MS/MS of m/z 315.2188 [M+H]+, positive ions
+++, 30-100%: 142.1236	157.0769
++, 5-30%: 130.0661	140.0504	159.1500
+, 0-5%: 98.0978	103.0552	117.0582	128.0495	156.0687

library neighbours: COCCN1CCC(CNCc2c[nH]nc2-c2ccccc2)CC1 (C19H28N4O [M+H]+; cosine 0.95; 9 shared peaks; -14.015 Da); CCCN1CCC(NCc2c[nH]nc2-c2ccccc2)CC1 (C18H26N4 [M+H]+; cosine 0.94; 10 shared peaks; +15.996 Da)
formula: C18H26N4O
fragments: 159.1500 C8H19N2O+, 157.0769 C10H9N2+, 142.1236 C8H16NO+, 140.0504 C10H6N+
smiles: OCCN1CCC(CNCc2c[nH]nc2-c2ccccc2)CC1
instrument: Bruker timsTOF Pro 2
collision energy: 40 eV
ccs: 171.2
